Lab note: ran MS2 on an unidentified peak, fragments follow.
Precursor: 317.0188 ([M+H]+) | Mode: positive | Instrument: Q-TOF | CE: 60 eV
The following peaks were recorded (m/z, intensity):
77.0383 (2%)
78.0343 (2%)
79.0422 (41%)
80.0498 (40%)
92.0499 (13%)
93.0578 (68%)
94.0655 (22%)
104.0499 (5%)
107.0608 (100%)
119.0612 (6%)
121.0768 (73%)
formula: C12H13ClN2O2S2
smiles: Cc1cc(S(=O)(=O)N(C)Cc2cccnc2)sc1Cl
